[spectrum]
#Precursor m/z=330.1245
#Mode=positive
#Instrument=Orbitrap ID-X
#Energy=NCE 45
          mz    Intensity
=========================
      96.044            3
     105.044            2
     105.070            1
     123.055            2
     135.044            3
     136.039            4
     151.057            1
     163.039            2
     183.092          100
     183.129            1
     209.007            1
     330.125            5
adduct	[M+H]+
candidate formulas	C15H18F3N3S (-0.4 ppm), C10H24N3O5PS (-0.6 ppm), C17H16FN3O3 (-1.1 ppm), C13H20F4NO2P (+1.4 ppm); 29 CHNOPSFCl formulas within 5 ppm
formula	C15H18F3N3S
smiles	Cc1cc(C(F)(F)F)nc(SCCN2CCCCC2)c1C#N
